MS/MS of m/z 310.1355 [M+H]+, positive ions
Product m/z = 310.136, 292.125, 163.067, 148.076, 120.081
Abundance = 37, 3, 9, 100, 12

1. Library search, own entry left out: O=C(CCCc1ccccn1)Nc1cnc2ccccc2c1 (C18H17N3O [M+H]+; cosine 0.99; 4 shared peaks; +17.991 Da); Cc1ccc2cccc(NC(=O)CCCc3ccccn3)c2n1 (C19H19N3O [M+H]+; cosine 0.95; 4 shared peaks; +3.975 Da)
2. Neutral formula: C18H16FN3O
3. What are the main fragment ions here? 292.125 C18H15FN3+; 163.067 C9H8FN2+; 148.076 C9H10NO+; 120.081 C8H10N+
4. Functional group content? amide, benzene ring, pyridine, aryl fluoride
5. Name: N-(8-fluoroquinolin-3-yl)-4-(pyridin-2-yl)butanamide
6. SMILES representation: O=C(CCCc1ccccn1)Nc1cnc2c(F)cccc2c1
7. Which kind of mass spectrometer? Bruker timsTOF Pro 2
8. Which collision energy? 20 eV
9. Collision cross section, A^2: 177.6
